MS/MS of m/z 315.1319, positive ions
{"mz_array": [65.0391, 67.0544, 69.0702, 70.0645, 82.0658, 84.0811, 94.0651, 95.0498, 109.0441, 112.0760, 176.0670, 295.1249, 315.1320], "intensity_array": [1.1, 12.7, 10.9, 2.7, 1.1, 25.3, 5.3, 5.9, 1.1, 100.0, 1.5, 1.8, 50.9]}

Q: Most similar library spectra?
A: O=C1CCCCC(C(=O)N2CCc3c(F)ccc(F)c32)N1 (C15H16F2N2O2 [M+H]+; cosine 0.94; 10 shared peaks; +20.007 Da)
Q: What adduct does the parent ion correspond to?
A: [M+H]+
Q: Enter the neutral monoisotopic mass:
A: 314.1242
Q: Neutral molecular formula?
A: C15H17F3N2O2
Q: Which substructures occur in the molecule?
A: amide, lactam, benzene ring, trifluoromethyl
Q: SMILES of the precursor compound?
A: Cc1c(NC(=O)C2CCCCC(=O)N2)cccc1C(F)(F)F
Q: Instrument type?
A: Bruker timsTOF Pro 2
Q: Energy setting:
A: 20/40/60 eV combined
Q: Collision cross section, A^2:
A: 169.6
